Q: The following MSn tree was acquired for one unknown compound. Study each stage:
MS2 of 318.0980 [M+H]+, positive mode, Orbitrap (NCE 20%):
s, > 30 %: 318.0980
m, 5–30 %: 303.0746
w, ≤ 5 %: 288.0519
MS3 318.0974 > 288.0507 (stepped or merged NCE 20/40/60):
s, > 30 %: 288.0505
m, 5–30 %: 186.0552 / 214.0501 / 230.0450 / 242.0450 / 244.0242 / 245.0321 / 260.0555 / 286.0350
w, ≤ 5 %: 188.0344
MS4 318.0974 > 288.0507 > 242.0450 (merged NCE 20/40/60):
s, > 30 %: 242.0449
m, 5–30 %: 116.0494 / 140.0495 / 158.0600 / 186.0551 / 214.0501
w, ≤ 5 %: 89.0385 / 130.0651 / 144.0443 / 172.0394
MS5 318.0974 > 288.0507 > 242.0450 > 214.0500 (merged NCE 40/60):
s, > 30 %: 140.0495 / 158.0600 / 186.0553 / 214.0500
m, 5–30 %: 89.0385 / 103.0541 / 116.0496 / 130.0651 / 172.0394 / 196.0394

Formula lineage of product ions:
C16H16NO6+ -(C2H6)-> C14H10NO6+ -(CH2O2)-> C13H8NO4+ -(CO)-> C12H8NO3+
{"formula": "C16H15NO6", "np_class": "Alkaloids / Anthranilic acid alkaloids", "smiles": "COc1c(O)ccc2c(=O)c3c(O)cc(O)c(OC)c3n(C)c12", "name": "buxifoliadine-H"}
